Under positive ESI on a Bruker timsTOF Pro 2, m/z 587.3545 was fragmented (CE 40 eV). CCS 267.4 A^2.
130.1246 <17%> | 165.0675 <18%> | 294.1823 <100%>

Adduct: [2M+H]+
Formula: C15H23N3O3
Precursor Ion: C30H47N6O6+
Smiles: CCN(CC1CCCO1)C(=O)Nc1cn(C)c(=O)cc1C
